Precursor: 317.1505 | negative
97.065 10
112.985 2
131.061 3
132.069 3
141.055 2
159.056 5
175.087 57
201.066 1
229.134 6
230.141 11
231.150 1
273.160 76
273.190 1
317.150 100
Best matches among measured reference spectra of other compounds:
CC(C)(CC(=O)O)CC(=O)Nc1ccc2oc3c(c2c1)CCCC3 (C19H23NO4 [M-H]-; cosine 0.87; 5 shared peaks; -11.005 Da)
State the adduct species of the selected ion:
[M-H]-
Which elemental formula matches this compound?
C17H22N2O4
Q: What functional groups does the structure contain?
carboxylic acid; amide; benzene ring
Can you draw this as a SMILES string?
CC(=O)N1CCc2cc(NC(=O)CC(C)(C)CC(=O)O)ccc21
MS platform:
Orbitrap ID-X
Which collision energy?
stepped or merged NCE 20/45/60
